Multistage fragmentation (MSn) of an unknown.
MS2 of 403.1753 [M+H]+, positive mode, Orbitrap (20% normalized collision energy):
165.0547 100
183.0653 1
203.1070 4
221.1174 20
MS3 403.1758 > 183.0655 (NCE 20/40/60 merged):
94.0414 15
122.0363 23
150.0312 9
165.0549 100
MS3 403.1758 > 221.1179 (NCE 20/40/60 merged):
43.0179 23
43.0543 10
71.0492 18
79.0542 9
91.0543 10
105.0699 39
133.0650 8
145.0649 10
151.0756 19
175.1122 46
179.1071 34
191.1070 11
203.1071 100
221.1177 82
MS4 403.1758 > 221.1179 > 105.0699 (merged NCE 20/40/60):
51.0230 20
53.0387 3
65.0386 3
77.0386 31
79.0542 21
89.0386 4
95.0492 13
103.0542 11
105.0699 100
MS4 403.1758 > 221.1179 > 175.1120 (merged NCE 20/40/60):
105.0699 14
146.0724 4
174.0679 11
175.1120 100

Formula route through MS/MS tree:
C22H27O7+ -(C13H16O3)-> C9H11O4+
C22H27O7+ -(C9H10O4)-> C13H17O3+ -(C5H8O3)-> C8H9+
C22H27O7+ -(C9H10O4)-> C13H17O3+ -(CH2O2)-> C12H15O+
FORMULA: C22H26O7
CLASS: Organoheterocyclic compounds > Azaphilones
SMILES: CCCC1=CC2=C(CO1)C(=O)C(C)(O)C(OC(=O)c1c(C)cc(OC)cc1O)C2
